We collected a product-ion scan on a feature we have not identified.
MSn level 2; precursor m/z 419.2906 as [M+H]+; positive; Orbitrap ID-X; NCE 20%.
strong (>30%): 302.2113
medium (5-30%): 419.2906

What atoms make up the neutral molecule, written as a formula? C24H38N2O4. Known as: Valbenazine. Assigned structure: COc1cc2c(cc1OC)C1CC(OC(=O)C(N)C(C)C)C(CC(C)C)CN1CC2.
